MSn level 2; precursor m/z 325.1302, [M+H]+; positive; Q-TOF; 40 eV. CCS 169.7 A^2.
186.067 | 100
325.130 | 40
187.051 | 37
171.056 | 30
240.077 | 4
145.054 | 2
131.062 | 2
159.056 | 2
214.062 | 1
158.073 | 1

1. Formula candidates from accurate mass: C14H25FO3S2 (0.0 ppm), C17H16N4O3 (+2.1 ppm), C11H17N8O2P (+5.3 ppm); 49 CHNOPSFCl formulas within 10 ppm
2. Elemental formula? C17H16N4O3
3. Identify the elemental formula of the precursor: C17H17N4O3+
4. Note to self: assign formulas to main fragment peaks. 240.077 C13H10N3O2+, 186.067 C10H8N3O+
5. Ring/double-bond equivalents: 12
6. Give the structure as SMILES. CCN1CC(c2nc(-c3cccc4ncc(O)cc34)no2)CC1=O
7. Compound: 1-ethyl-4-[3-(3-hydroxyquinolin-5-yl)-1,2,4-oxadiazol-5-yl]pyrrolidin-2-one
